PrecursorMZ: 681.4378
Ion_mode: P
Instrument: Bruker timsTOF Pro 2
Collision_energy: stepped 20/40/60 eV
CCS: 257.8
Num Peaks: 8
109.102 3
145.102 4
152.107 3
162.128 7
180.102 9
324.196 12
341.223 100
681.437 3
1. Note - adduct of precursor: [2M+H]+
2. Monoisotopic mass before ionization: 340.2151
3. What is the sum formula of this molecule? C21H28N2O2
4. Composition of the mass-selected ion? C42H57N4O4+
5. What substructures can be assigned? amide; lactam; benzene ring
6. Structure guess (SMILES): O=C1CC(C(=O)NCC2CCc3ccccc3C2)C2CCCCC2N1
7. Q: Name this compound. 2-oxo-N-[(1,2,3,4-tetrahydronaphthalen-2-yl)methyl]-decahydroquinoline-4-carboxamide
